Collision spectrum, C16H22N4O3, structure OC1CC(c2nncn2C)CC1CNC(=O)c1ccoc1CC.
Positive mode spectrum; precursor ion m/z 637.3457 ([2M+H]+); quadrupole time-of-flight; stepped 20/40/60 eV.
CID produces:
319.1763 999
301.1653 160
180.1143 27
179.1299 35
162.1034 80
123.0445 157
Collision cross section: 244.1
